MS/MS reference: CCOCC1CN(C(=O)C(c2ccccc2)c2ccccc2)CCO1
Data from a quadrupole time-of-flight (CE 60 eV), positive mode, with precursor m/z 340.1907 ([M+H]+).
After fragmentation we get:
mz[74.0605]=2 | mz[91.0549]=3 | mz[100.0765]=2 | mz[128.0626]=5 | mz[141.0711]=6 | mz[151.0552]=9 | mz[152.0630]=100 | mz[165.0708]=94 | mz[167.0863]=69
CCS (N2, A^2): 179.7
